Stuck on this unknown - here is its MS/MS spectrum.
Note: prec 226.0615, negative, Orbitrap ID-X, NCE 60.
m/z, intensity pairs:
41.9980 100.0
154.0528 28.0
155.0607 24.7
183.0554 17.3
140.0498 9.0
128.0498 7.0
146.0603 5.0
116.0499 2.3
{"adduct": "[M-H]-", "formula": "C12H9N3O2", "smiles": "O=c1[nH]c(O)c(C=C2C=Nc3ccccc32)[nH]1"}
